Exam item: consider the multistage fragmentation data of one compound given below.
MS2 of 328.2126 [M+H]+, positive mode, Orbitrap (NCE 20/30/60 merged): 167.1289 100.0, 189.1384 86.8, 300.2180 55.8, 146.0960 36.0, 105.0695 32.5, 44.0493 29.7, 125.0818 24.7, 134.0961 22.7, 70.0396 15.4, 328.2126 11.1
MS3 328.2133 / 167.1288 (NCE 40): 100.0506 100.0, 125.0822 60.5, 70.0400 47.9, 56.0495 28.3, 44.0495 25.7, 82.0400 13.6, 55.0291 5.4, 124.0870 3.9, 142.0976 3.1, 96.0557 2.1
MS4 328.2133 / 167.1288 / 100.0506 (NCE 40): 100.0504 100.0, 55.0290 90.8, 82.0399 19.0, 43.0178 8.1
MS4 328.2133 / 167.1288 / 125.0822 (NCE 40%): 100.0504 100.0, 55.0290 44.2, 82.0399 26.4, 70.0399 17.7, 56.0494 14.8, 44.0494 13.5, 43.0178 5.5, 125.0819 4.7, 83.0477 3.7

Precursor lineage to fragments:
C18H26N5O+, minus C10H11NO gives C8H15N4+, minus C3H6 gives C5H9N4+
- Which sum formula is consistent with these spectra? C18H25N5O
- Can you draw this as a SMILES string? CC(C)n1ncnc1CN1CCCNC(=O)C1Cc1ccccc1
